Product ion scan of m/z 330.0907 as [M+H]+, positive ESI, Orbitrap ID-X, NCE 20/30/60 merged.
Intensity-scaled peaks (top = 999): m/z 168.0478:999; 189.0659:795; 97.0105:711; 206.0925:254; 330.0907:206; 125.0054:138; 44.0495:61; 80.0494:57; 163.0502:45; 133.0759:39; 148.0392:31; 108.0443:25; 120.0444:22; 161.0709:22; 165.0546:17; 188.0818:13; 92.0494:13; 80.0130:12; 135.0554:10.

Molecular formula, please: C16H15N3O3S. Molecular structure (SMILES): O=C(Cc1cccs1)NCCn1nc(-c2ccco2)ccc1=O.
